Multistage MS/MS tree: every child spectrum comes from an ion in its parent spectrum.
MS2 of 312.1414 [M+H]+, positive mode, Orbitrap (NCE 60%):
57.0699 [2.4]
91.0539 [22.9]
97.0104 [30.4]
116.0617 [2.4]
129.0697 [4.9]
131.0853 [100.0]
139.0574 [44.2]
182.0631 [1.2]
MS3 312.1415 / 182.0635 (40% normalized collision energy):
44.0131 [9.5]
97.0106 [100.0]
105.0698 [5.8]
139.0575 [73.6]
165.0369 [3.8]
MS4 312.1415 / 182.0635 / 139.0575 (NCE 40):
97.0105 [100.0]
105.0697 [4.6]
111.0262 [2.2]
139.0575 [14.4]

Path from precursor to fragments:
C19H22NOS+, minus C10H10 gives C9H12NOS+, minus CHNO gives C8H11S+
Best-fit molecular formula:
C19H21NOS
Best-matching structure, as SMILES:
O=C(NC1CCCc2ccccc21)c1csc2c1CCCC2
What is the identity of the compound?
N-(1,2,3,4-tetrahydronaphthalen-1-yl)-4,5,6,7-tetrahydro-1-benzothiophene-3-carboxamide
